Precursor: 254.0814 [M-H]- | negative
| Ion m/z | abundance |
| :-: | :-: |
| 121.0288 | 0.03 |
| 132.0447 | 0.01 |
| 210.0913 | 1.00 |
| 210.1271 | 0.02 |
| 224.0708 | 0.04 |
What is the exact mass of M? 255.0895
Give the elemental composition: C15H13NO3
Assign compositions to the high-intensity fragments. 210.0913 C14H12NO-
Ontology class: Benzenoids > Benzene and substituted derivatives > Benzoic acids and derivatives
Identify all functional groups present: carboxylic acid; amide; benzene ring
Assigned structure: C(NC(=O)c1ccccc1)(C(=O)O)c1ccccc1
Name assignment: (R)-2-Benzamido-2-phenylacetic acid
Instrument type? Orbitrap ID-X
Which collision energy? 20% (normalized)
